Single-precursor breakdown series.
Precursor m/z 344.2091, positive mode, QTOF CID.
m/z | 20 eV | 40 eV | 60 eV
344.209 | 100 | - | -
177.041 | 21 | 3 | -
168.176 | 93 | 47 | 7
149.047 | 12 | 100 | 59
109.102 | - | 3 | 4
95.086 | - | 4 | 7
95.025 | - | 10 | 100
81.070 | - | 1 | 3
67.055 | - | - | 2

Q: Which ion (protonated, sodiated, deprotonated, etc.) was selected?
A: [M+H]+
Q: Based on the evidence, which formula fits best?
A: C18H25N5O2
Q: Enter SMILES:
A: O=C(Cn1ncn2nccc2c1=O)N1CCCC2(CCCCCC2)C1
Q: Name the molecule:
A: 5-(2-{2-azaspiro[5.6]dodecan-2-yl}-2-oxoethyl)-4H,5H-pyrazolo[1,5-d][1,2,4]triazin-4-one
